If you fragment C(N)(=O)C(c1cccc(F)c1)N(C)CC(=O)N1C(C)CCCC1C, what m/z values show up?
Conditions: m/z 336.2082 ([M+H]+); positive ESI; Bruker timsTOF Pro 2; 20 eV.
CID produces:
- above 30% of base peak: 195.0934 291.1875 336.2087
- 5-30%: 138.0719
- below 5%: 114.1279
